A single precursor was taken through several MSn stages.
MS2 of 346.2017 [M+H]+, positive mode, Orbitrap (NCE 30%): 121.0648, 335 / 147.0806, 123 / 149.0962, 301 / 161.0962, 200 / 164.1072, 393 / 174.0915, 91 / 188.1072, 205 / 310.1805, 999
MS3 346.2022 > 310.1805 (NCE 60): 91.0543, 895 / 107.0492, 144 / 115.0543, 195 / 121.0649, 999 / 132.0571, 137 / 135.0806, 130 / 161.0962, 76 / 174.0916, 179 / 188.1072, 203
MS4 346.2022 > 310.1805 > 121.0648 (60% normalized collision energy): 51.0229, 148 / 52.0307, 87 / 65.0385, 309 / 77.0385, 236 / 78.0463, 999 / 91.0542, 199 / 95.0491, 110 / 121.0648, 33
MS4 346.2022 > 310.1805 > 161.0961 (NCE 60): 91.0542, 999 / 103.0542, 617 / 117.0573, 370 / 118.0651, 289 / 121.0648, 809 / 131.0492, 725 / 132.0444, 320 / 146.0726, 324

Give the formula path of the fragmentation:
C20H28NO4+ -(H4O2)-> C20H24NO2+ -(C12H15NO)-> C8H9O+
C20H28NO4+ -(H4O2)-> C20H24NO2+ -(C9H11NO)-> C11H13O+
1. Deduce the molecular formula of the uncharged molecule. C20H27NO4
2. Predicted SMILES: COc1ccc(C(O)C(C)NC(C)C(O)c2ccc(OC)cc2)cc1
